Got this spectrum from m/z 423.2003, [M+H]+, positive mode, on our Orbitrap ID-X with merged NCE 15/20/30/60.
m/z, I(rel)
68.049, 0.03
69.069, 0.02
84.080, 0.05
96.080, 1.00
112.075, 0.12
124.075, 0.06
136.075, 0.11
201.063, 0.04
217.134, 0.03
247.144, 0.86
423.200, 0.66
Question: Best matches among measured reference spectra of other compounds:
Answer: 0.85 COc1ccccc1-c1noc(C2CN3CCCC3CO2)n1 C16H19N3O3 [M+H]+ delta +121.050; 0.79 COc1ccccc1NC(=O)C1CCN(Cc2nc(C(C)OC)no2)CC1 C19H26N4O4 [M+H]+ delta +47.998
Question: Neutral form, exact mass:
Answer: 422.1930
Question: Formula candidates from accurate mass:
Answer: C21H25F3N4O2 (+0.1 ppm), C11H32ClN8O5P (+2.0 ppm), C14H31FN2O11 (+4.3 ppm); 67 CHNOPSFCl formulas within 5 ppm
Question: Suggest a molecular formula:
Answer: C21H25F3N4O2
Question: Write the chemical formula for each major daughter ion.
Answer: 247.144 C14H19N2O2+, 136.075 C8H10NO+, 124.075 C7H10NO+, 112.075 C6H10NO+, 96.080 C6H10N+
Question: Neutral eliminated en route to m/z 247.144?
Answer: C7H7F3N2
Question: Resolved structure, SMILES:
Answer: COc1ccccc1NC(=O)CN1CCCC(N(C)c2ncccc2C(F)(F)F)C1
